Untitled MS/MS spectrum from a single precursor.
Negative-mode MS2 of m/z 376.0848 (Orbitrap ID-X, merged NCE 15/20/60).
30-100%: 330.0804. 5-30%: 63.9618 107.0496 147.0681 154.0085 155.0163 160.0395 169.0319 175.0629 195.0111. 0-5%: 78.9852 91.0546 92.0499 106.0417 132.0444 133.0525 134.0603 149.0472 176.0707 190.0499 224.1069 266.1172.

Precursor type [M+HCOO]-; M(neutral) = 376.0848 - 44.9982 = 331.0866 Da.
formula_candidates=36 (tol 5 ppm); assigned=C17H17NO4S; error=-3.7 ppm; rdbe=10
Fragments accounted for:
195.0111 C9H7O3S-, loss of C9H11NO3
169.0319 C8H9O2S-, loss of C10H9NO4
160.0395 C9H6NO2-, loss of C9H12O4S
155.0163 C7H7O2S-, loss of C11H11NO4
154.0085 C7H6O2S-, loss of C11H12NO4
147.0681 C9H9NO-, loss of C9H9O5S
134.0603 C8H8NO-, loss of C10H10O5S
107.0496 C7H7O-, loss of C11H11NO5S
63.9618 O2S-, loss of C18H18NO4
Give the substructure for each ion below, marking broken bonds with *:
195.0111 *C(=O)CS(=O)(=O)c1ccc(C)cc1
169.0319 *CS(=O)(=O)c1ccc(C)cc1
160.0395 *C(=O)c1ccc(NC(C)=O)cc1
155.0163 *S(=O)(=O)c1ccc(C)cc1
Spectrum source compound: CC(=O)Nc1ccc(C(=O)CS(=O)(=O)c2ccc(C)cc2)cc1, C17H17NO4S.
